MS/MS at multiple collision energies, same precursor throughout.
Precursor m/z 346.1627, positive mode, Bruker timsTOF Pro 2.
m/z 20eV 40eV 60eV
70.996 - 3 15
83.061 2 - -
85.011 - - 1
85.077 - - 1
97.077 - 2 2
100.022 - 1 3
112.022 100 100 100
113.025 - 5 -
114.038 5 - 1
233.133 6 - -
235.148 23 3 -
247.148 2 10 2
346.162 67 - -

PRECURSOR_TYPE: [M+H]+. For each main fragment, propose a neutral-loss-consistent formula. 235.148 C10H23N2O2S+; 112.022 C5H6NS+. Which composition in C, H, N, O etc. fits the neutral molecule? C15H27N3O2S2. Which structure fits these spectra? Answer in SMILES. Cc1ncc(CN2CCN(S(=O)(=O)CCC(C)(C)C)CC2)s1.
